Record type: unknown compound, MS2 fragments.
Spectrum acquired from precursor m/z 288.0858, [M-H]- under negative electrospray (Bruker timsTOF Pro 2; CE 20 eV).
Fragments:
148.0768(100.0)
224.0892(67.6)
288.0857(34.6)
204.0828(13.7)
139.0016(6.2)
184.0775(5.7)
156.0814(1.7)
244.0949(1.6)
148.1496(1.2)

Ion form [M-H]-; neutral M computed as 288.0858 + 1.0073 = 289.0931.
Formula: C13H14F3NO3, +1.7 ppm, RDBE 6 (one of 38 candidates at 10 ppm).
Explained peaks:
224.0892 C12H12F2NO-, loss of CHFO2
204.0828 C12H11FNO-, loss of CH2F2O2
148.0768 C9H10NO-, loss of C4H3F3O2
139.0016 C4H2F3O2-, loss of C9H11NO
Explained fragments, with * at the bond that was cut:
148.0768 *NC(=O)c1cc(C)ccc1C
139.0016 *C(CC(=O)O)C(F)(F)F
Identified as N(C(=O)c1cc(C)ccc1C)C(CC(=O)O)C(F)(F)F (molecular formula C13H14F3NO3).
